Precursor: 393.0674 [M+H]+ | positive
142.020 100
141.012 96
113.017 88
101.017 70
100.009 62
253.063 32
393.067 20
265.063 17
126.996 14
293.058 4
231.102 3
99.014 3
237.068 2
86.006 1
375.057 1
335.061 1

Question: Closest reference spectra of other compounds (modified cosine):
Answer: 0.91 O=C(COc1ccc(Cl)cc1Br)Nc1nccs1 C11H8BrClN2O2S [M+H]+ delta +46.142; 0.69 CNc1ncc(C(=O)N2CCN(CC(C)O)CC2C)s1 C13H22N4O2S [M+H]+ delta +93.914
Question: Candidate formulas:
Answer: C26H13ClO2 (-0.7 ppm), C18H17ClN2O4S (+0.9 ppm), C10H21ClN4O6S2 (+2.6 ppm), C11H19ClF6N2S2 (+4.8 ppm); 108 CHNOPSFCl formulas within 5 ppm
Question: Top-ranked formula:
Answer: C18H17ClN2O4S
Question: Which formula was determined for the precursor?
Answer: C18H18ClN2O4S+
Question: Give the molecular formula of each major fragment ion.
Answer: 142.020 C5H6N2OS+, 141.012 C5H5N2OS+, 113.017 C4H5N2S+
Question: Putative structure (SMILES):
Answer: CCCCc1cc(=O)oc2cc(OCC(=O)Nc3nccs3)c(Cl)cc12
Question: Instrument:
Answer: Orbitrap ID-X
Question: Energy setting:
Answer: NCE 30
